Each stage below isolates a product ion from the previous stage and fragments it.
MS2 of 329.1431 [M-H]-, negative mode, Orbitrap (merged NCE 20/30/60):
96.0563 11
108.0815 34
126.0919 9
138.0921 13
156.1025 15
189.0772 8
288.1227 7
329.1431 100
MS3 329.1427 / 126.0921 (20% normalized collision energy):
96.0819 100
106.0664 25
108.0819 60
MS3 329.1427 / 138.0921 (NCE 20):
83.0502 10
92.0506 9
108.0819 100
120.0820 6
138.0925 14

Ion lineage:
C14H19F2N4O3-, minus C7H7F2N3O2 gives C7H12NO-
C14H19F2N4O3-, minus C6H7F2N3O2 gives C8H12NO-
Question: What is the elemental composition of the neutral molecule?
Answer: C14H20F2N4O3
Question: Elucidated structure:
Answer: Cn1ncc(NC(=O)N2CCOC(C3CCCO3)C2)c1C(F)F
